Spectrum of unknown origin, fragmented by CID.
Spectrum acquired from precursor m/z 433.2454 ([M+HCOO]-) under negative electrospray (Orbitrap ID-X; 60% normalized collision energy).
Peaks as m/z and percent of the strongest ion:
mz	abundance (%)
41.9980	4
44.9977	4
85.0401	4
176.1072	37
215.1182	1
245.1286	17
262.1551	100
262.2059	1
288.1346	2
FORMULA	C21H32N4O3
SMILES	CC(C)(C)C(=O)Nc1ccc(C(=O)NCCNC(=O)NC2CCCCC2)cc1
